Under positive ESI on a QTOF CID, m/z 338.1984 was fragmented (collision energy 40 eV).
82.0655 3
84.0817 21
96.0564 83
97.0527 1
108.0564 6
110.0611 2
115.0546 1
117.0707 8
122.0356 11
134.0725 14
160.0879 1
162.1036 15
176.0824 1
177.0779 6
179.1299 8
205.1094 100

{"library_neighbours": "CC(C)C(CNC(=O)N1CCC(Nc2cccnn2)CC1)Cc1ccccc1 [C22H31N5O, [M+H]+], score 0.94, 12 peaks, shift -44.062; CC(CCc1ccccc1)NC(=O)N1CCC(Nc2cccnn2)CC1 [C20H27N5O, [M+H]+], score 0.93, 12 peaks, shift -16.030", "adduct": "[M+H]+", "formula": "C19H23N5O", "smiles": "O=C(NC1Cc2ccccc2C1)N1CCC(Nc2cccnn2)CC1"}
